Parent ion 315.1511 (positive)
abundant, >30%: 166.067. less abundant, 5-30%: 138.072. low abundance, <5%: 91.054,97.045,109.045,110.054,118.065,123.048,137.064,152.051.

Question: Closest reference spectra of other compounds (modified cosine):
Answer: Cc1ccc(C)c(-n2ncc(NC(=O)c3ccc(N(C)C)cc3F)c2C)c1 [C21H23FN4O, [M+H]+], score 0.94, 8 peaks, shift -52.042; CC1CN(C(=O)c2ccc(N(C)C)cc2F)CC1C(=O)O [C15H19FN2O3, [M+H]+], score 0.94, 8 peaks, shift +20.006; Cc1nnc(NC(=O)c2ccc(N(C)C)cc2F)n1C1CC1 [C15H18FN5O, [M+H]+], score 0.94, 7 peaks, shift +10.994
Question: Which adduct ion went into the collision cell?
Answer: [M+H-H2O]+
Question: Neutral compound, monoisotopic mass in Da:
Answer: 332.1536
Question: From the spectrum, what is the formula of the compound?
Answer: C18H21FN2O3
Question: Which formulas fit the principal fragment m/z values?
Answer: 166.067 C9H9FNO+; 138.072 C8H9FN+
Question: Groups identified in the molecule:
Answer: amide, alcohol, aniline nitrogen, benzene ring, aryl fluoride
Question: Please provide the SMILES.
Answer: CCOc1ccc(NC(=O)c2ccc(N(C)C)cc2F)cc1CO
Question: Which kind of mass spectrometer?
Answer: Bruker timsTOF Pro 2
Question: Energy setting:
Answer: 40 eV
Question: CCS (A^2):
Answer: 175.9
